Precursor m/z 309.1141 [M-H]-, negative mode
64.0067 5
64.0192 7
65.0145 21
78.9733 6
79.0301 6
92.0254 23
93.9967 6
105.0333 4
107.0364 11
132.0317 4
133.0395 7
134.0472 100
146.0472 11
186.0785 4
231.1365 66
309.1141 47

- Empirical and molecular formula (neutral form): C12H18N6O2S
- Looking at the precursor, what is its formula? C12H17N6O2S-
- Interpreted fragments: 231.1365 C11H15N6-; 146.0472 C6H4N5-; 134.0472 C5H4N5-
- Predicted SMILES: CS(=O)(=O)N1CCC(CNc2ncnc3[nH]ncc23)CC1
- Which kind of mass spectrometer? Orbitrap ID-X, MSn scans merged into one pseudo-MS2
- CE: merged NCE 20/30/40/45/60
